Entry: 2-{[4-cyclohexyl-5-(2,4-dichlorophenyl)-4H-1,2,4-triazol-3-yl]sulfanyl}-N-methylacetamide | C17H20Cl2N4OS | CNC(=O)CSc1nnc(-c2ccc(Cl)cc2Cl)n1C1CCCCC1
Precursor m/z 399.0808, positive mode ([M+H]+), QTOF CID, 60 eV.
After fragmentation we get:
257.9654	179
228.9394	176
213.9939	168
198.9834	337
171.9720	1000
170.9643	466
104.0170	66
71.9907	145
